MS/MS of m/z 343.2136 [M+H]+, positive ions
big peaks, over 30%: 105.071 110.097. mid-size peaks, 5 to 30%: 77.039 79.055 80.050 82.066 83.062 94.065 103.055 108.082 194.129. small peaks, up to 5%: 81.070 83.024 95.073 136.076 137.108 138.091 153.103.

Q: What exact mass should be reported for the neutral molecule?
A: 342.2056
Q: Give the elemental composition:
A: C19H26N4O2
Q: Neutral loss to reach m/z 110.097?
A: C12H15N3O2
Q: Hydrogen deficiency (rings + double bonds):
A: 9
Q: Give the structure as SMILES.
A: Cc1noc(C2CCCN(C(C)C(=O)NC(C)c3ccccc3)C2)n1
Q: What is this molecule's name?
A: 2-[3-(3-methyl-1,2,4-oxadiazol-5-yl)piperidin-1-yl]-N-(1-phenylethyl)propanamide
Q: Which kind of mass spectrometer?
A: Bruker timsTOF Pro 2
Q: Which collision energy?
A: 60 eV
Q: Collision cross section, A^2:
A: 185.0
